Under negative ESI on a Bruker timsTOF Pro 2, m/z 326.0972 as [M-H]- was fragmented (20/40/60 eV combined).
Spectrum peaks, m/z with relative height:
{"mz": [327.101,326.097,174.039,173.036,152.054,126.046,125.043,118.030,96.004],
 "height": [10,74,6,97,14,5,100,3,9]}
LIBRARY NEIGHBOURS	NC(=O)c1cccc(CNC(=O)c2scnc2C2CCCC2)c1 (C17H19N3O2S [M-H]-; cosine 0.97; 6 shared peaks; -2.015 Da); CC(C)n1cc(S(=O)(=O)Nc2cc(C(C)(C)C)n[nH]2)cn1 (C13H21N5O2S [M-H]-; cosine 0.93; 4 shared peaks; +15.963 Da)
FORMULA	C17H17N3O2S
PRECURSOR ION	C17H16N3O2S-
SMILES	O=C1NCc2ccc(NC(=O)c3scnc3C3CCCC3)cc21
